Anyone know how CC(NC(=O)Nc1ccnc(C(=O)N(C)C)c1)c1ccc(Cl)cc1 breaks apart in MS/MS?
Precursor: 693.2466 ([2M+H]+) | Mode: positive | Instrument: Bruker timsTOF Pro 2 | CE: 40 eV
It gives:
93.0434	43	C5H5N2+
121.0390	27	C6H5N2O+
166.0982	246	C8H12N3O+
192.0781	140
347.1267	999	C17H20ClN4O2+
CCS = 254.7
